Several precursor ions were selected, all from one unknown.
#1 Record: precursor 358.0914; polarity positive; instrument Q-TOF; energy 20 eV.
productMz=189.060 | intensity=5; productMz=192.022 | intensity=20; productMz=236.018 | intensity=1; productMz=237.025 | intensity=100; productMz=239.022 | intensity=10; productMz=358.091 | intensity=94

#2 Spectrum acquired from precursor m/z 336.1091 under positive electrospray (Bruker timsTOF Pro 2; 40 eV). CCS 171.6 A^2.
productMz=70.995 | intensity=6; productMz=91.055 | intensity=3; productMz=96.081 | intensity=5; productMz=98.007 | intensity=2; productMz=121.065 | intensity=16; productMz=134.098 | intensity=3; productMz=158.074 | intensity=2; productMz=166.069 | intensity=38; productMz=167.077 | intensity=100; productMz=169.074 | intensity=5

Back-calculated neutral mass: 335.1022 from 358.0914 as [M+Na]+, 335.1018 from 336.1091 as [M+H]+.
Formula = C17H21NO2S2
Fragments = from the [M+H]+ precursor, 167.077 C9H13NS+; 166.069 C9H12NS+; 121.065 C8H9O+; 91.055 C7H7+
Smiles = COc1cccc(CS(=O)Cc2csc(C3CCCC3)n2)c1
